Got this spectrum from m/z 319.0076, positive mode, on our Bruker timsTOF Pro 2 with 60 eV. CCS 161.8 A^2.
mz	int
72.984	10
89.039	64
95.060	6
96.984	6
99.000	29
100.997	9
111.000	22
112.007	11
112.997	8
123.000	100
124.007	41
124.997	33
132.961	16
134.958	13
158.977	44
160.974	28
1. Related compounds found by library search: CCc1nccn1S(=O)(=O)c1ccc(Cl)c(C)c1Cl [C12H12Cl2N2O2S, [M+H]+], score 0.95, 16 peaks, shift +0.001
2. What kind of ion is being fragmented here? [M+H]+
3. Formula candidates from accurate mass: C12H12Cl2N2O2S (+2.1 ppm), C10H17Cl2O3PS (-3.1 ppm), C9H9F3O7S (-5.6 ppm), C10H7F5O4S (+5.7 ppm); 96 CHNOPSFCl formulas within 10 ppm
4. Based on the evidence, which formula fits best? C12H12Cl2N2O2S
5. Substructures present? benzene ring; pyrazole; aryl chloride
6. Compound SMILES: Cc1cc(C)n(S(=O)(=O)c2cc(C)c(Cl)cc2Cl)n1
